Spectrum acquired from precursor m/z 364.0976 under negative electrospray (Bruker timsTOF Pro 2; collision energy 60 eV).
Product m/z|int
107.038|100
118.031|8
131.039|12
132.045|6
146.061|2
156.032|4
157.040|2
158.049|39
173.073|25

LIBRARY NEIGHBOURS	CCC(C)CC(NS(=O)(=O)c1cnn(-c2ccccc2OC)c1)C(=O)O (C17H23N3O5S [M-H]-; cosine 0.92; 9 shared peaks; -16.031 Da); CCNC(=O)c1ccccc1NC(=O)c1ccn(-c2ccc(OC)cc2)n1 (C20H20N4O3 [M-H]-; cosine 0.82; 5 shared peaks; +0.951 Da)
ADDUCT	[M-H]-
FORMULA	C16H19N3O5S
FRAGMENTS	173.073 C10H9N2O-
SMILES	COc1ccccc1-n1cc(S(=O)(=O)N2CCCCC2C(=O)O)cn1
